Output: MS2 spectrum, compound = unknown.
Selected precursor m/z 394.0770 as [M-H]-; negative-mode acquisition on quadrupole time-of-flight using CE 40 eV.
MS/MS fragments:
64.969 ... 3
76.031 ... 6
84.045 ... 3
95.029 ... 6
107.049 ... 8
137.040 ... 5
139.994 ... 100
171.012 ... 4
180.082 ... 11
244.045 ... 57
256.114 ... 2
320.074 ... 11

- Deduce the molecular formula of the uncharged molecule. C18H18FNO6S
- Best-matching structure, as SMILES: COc1ccc(S(=O)(=O)N2CCOCC2c2cccc(F)c2)cc1C(=O)O
